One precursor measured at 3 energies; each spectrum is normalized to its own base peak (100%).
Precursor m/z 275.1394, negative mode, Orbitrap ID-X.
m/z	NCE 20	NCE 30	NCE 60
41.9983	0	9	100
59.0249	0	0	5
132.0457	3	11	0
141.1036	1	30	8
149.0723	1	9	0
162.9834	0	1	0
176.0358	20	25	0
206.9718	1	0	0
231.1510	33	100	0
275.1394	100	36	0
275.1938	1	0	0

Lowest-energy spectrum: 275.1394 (C15H19N2O3-) on top. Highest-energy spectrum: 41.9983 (CNO-) on top.
Note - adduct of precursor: [M-H]-. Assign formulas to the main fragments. 231.1510 C14H19N2O-; 176.0358 C9H6NO3-; 141.1036 C7H13N2O-; 132.0457 C8H6NO-; 41.9983 CNO-. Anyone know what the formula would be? C15H20N2O3. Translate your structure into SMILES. CC1(C)CCCN1C(=O)NCc1cccc(C(=O)O)c1.
